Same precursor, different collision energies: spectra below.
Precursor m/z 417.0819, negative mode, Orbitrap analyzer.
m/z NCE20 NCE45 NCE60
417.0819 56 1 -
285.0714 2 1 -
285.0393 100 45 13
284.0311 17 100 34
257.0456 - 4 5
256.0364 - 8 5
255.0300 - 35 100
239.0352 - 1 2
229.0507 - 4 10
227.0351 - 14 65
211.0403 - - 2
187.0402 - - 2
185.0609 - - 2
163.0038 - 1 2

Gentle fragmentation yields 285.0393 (C15H9O6-) as the main ion, while stronger fragmentation makes 255.0300 (C14H7O5-) the main ion.
Note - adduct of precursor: [M-H]-
Peak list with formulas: 285.0393 C15H9O6-, 284.0311 C15H8O6-, 255.0300 C14H7O5-
Empirical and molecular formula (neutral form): C20H18O10
What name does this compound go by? Juglanin
Propose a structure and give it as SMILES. O=c1c(OC2OC(CO)C(O)C2O)c(-c2ccc(O)cc2)oc2cc(O)cc(O)c12
